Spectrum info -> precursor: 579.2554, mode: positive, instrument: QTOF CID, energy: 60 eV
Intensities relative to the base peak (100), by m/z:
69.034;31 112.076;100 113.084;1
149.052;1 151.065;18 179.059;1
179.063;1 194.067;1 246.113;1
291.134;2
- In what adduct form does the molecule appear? [2M+H]+
- what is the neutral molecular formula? C15H16FN3O2
- What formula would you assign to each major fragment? 151.065 C8H8FN2+; 112.076 C6H10NO+; 69.034 C4H5O+
- What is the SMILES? Cc1ccc(-c2noc(C3CC(C)CC(=O)N3)n2)c(F)c1
